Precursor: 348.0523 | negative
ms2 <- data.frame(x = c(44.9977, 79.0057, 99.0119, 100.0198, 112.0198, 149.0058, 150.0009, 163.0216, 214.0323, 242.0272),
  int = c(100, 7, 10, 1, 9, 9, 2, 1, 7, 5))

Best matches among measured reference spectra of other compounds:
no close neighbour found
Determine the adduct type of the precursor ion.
[M+HCOO]-
Formula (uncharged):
C13H12F3NO2S
2D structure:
O=C(CCC(F)(F)F)NCc1cc(-c2ccco2)cs1
Which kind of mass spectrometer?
Orbitrap ID-X
Energy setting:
NCE 60
